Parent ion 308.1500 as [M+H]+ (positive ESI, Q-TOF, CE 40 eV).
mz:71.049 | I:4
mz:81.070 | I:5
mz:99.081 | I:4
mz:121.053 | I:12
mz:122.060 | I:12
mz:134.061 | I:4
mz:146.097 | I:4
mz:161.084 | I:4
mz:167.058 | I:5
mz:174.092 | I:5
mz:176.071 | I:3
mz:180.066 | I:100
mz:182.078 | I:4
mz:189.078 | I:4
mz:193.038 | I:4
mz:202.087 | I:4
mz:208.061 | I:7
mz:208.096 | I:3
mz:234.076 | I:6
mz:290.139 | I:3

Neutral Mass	307.1420
Formula	C16H21NO5
Rdbe	7
Smiles	CC1OCCCC1C(=O)N(C)c1ccc(OCC(=O)O)cc1
